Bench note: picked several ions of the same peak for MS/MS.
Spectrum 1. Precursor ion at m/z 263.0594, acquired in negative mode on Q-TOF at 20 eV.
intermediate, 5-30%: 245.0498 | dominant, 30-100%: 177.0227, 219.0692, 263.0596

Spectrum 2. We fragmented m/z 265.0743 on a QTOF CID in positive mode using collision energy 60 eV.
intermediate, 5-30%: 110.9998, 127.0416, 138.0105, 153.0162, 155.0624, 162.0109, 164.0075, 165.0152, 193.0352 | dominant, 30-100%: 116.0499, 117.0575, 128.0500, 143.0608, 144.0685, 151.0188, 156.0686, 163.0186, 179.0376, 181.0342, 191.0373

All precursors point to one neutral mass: 264.0667 from 263.0594 as [M-H]-, 264.0670 from 265.0743 as [M+H]+.
formula: C13H13ClN2O2
fragments: from the [M+H]+ precursor, 191.0373 C10H8ClN2+; 179.0376 C9H8ClN2+; 156.0686 C10H8N2+; 144.0685 C9H8N2+; 143.0608 C9H7N2+
smiles: c1(NCCCC(=O)O)ccnc2cc(Cl)ccc12
name: 4-[(7-chloroquinolin-4-yl)amino]butanoic acid
